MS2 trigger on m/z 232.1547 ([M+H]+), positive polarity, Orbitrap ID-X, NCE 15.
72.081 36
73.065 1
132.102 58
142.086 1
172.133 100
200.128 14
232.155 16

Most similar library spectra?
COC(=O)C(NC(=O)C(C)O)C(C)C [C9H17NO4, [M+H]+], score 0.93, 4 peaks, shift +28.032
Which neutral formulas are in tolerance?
C11H21NO4 (+1.6 ppm), C12H17N5 (-4.2 ppm)
Formula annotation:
C11H21NO4
Formula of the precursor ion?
C11H22NO4+
Q: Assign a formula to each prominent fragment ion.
172.133 C9H18NO2+, 132.102 C6H14NO2+, 72.081 C4H10N+
Into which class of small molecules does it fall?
Carboxylic acids and derivatives / Amino acids, peptides, and analogues
Contained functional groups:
ester; amide; alcohol; methoxy
What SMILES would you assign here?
COC(=O)C(NC(=O)C(O)C(C)C)C(C)C
